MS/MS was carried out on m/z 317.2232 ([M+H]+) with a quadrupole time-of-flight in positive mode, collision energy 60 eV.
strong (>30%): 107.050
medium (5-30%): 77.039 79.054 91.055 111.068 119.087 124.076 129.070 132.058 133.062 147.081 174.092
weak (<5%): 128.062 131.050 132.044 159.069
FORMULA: C19H28N2O2
FRAGMENTS: 147.081 C10H11O+, 132.058 C9H8O+, 124.076 C7H10NO+, 119.087 C9H11+, 111.068 C6H9NO+, 107.050 C7H7O+, 91.055 C7H7+, 77.039 C6H5+
SMILES: CC1CCCN(CCNC(=O)C2(Cc3ccc(O)cc3)CC2)C1
